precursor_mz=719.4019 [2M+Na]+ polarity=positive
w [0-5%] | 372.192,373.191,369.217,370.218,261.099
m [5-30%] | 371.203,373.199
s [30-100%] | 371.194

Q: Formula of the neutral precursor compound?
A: C19H28N2O4
Q: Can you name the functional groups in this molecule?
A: amide; methoxy; tertiary amine; benzene ring; morpholine; pyrrolidine
Q: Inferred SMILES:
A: COc1ccc(C2CCCN2C(=O)CN2CCOC(C)C2)cc1OC
Q: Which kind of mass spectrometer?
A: Bruker timsTOF Pro 2
Q: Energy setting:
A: 20 eV
Q: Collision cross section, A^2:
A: 266.8
